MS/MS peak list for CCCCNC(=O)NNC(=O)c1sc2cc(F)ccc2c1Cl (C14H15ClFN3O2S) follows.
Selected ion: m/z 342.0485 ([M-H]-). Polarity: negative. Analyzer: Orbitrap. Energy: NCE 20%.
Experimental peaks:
41.998 , 3 [CNO-]; 156.077 , 100 [C6H10N3O2-]; 184.962 , 13 [C8H3ClFS-]; 242.979 , 76; 268.958 , 5; 342.047 , 31 [C14H14ClFN3O2S-]
